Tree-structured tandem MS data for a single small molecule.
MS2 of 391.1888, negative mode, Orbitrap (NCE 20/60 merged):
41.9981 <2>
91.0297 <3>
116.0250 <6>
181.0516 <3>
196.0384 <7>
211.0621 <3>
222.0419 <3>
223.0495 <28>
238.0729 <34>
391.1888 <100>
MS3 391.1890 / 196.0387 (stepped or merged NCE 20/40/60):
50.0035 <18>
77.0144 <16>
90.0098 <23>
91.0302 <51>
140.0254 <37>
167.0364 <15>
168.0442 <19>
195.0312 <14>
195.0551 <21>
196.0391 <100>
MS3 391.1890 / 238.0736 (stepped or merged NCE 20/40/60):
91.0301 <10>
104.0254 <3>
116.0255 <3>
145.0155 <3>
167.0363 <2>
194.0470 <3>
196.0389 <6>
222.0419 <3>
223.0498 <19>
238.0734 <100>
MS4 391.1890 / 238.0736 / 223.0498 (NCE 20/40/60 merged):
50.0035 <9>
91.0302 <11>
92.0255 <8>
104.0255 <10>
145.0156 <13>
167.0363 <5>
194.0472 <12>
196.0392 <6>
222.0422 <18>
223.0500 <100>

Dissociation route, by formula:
C21H23N6O2-, minus C9H15NO gives C12H8N5O-, minus CH3 gives C11H5N5O-
Question: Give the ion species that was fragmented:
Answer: [M-H]-
Question: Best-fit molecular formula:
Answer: C21H24N6O2
Question: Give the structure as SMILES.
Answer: C1C2CC3CN(C(=O)Nc4c(-c5cnn(C)c5)nc5ccccn45)C(C13)C2OC
